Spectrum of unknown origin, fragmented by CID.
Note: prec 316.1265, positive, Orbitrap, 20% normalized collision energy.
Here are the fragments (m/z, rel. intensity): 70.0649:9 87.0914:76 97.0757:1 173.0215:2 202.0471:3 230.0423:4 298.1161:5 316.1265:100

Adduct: [M+H]+
Neutral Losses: H2O (water) to 298.1161
Formula: C14H16F3N3O2
Groups: amide, secondary amine, benzene ring, pyrrolidine, trifluoromethyl
Smiles: O=C(CNC(=O)c1cccc(C(F)(F)F)c1)NC1CCNC1
